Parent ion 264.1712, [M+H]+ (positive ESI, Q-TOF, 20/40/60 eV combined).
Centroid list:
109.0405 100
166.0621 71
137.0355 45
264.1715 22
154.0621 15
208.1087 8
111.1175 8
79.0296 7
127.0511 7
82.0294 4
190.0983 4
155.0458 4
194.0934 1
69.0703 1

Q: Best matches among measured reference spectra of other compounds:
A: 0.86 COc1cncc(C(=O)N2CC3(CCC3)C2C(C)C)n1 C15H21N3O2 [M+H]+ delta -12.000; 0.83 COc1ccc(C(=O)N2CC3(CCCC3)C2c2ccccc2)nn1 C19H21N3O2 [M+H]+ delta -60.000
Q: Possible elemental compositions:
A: C7H21N9S (-0.5 ppm), C14H21N3O2 (+2.1 ppm), C12H26NO3P (-4.2 ppm), C7H18FN9O (+7.9 ppm); 7 CHNOPSFCl formulas within 10 ppm
Q: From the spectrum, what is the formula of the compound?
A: C14H21N3O2
Q: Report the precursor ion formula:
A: C14H22N3O2+
Q: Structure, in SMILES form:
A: COc1cncc(C(=O)N2CC(C)(C)C2C(C)C)n1
